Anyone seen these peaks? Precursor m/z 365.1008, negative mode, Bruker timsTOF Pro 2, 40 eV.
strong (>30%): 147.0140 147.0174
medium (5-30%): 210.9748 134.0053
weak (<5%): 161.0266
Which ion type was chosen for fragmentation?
[M-H]-
Neutral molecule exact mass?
366.1072
What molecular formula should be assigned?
C17H22N2O3S2
What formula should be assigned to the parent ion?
C17H21N2O3S2-
Deduced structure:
O=C(CS(=O)(=O)Cc1nc2ccccc2s1)N1CCCCCCC1
What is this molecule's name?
1-(azocan-1-yl)-2-[(1,3-benzothiazol-2-yl)methanesulfonyl]ethan-1-one
